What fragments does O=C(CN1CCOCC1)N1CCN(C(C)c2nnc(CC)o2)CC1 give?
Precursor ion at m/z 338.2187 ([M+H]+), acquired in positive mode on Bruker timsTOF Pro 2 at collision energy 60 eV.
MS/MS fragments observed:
mzs = [70.0652, 72.0809, 98.0602, 100.0759]
intensities = [7, 4, 18, 100]
CCS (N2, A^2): 174.1
